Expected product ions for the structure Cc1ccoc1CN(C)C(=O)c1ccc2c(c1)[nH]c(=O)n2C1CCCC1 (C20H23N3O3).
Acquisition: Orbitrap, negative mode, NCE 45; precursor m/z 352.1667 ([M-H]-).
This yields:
m/z          I            Ion
284.1044     100          C15H14N3O3-
188.0463     55           C9H6N3O2-
256.1091     29           C14H14N3O2-
352.1676     29           C20H22N3O3-
200.0956     15           C12H12N2O-
201.1031     14           C12H13N2O-
258.1244     9            C14H16N3O2-
189.0546     8
